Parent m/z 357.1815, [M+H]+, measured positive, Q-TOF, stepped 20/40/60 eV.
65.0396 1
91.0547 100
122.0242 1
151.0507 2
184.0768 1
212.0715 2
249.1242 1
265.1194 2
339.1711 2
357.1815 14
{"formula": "C20H24N2O4", "fragments": "91.0547 C7H7+", "diagnostic_ions": "91.0547 = benzyl/tropylium", "rdbe": "10", "groups": "amide; alcohol; benzene ring; pyridine", "smiles": "O=C(NCC1(CCO)CCOC1)c1ccnc(OCc2ccccc2)c1"}
